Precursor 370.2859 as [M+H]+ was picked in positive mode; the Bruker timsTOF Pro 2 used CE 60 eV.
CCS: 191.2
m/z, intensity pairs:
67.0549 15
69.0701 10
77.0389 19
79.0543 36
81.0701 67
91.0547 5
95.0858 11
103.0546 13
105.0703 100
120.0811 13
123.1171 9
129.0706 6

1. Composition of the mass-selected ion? C23H36N3O+
2. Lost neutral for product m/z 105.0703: C15H27N3O
3. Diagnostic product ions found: 91.0547 = benzyl/tropylium, 77.0389 = phenyl
4. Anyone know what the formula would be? C23H35N3O
5. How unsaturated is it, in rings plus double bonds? 8
6. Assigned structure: CC1(C)C2CCCC2C1NCc1cccc(CN2CCCC(C(N)=O)C2)c1
